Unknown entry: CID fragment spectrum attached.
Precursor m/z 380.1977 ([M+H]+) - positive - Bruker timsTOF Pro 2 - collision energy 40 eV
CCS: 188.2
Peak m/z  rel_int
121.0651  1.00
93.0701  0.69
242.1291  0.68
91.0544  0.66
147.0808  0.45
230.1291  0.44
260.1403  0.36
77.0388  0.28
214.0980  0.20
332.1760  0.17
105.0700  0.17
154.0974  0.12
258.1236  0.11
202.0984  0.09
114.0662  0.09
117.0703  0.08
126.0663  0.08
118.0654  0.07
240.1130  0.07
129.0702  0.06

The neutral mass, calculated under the [M+H]+ assumption, is 380.1977 - 1.0073 = 379.1904 Da.
10 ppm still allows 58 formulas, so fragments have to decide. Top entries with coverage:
C22H25N3O3 +2.2 ppm, 100%
C16H26N7O2P +4.9 ppm, 100%
C15H22FN9O2 +6.3 ppm, 100%
Fragment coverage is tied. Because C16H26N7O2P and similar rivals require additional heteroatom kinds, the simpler C22H25N3O3 is chosen (+2.2 ppm; RDBE 12).
Given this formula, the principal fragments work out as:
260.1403 C14H18N3O2+, loss of C8H8O
242.1291 C14H16N3O+, loss of C8H10O2
230.1291 C13H16N3O+, loss of C9H10O2
214.0980 C12H12N3O+, loss of C10H14O2
147.0808 C10H11O+, loss of C12H15N3O2
121.0651 C8H9O+, loss of C14H17N3O2
93.0701 C7H9+, loss of C15H17N3O3
91.0544 C7H7+, loss of C15H19N3O3; benzyl/tropylium
77.0388 C6H5+, loss of C16H21N3O3; phenyl
We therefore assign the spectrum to c1ccc(C2CCOC2c2nn(Cc3ccc(CO)cc3)c(=O)n2CC)cc1, a compound of formula C22H25N3O3.
